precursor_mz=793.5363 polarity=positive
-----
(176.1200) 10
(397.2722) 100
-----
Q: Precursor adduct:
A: [2M+H]+
Q: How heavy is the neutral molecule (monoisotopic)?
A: 396.2638
Q: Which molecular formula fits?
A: C22H32N6O
Q: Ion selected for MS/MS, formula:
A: C44H65N12O2+
Q: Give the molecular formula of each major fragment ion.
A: 397.2722 C22H33N6O+, 176.1200 C10H14N3+
Q: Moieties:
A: amide, piperidine, pyrazole
Q: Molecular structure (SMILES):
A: c1c(C(=O)N(CC2CC2)C2CCN(c3ccc(C)nn3)CC2)nn(C(C)C)c1C
Q: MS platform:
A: Bruker timsTOF Pro 2
Q: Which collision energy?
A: 40 eV
Q: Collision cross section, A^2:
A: 288.5
